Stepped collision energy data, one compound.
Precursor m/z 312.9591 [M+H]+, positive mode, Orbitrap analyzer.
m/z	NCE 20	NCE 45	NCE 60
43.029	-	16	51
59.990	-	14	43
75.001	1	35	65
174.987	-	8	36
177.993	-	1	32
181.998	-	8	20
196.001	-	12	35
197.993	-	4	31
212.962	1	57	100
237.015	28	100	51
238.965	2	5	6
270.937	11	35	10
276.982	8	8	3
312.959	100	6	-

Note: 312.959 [C8H5ClF3N4S2+] is the top peak at low CE, replaced by 212.962 [C6H3ClF3NS+] once the energy is high.
Identify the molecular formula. C8H4ClF3N4S2
Top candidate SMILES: n1nc(N)sc1Sc1ncc(C(F)(F)F)cc1Cl
